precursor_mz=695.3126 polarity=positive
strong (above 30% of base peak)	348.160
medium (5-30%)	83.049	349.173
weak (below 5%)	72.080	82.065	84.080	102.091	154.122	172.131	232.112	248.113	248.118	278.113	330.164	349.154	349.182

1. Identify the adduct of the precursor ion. [2M+H]+
2. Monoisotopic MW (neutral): 347.1533
3. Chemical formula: C19H22FNO4
4. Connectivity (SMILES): CC1(C)CN(C(=O)Cc2coc3cc(F)ccc23)CC2(CCOC2)O1
5. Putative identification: 1-{7,7-dimethyl-2,6-dioxa-9-azaspiro[4.5]decan-9-yl}-2-(6-fluoro-1-benzofuran-3-yl)ethan-1-one
6. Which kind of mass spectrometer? Bruker timsTOF Pro 2
7. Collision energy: stepped 20/40/60 eV
8. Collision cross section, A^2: 251.9
